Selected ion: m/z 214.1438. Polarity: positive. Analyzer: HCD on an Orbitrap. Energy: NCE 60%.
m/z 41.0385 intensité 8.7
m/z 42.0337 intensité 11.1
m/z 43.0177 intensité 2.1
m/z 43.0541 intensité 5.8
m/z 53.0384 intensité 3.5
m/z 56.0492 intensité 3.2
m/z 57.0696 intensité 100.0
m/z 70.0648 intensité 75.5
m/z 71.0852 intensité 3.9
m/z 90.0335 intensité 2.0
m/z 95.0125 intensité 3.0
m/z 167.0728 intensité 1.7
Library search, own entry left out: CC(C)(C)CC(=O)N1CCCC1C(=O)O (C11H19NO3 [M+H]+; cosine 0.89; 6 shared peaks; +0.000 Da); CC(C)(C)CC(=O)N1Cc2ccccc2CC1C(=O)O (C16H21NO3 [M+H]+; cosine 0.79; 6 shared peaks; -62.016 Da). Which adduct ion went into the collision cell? [M+H]+. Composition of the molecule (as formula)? C11H19NO3. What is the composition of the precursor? C11H20NO3+. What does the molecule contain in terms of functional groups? carboxylic acid, amide. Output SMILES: CC(C)(C)CC(=O)NC1(C(=O)O)CCC1.
